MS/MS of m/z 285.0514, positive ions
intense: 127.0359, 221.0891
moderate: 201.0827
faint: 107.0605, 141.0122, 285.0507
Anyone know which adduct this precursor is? [M+H]+. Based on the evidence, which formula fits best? C12H10F2N2O2S. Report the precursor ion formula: C12H11F2N2O2S+. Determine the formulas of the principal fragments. 141.0122 C5H5N2OS+, 127.0359 C7H5F2+. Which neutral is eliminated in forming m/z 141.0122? C7H6F2O. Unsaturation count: 8. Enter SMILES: O=S(=O)(Cc1ccc(F)cc1F)Nc1ccccn1. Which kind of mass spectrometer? Bruker timsTOF Pro 2. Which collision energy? 20 eV. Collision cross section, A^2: 152.6.
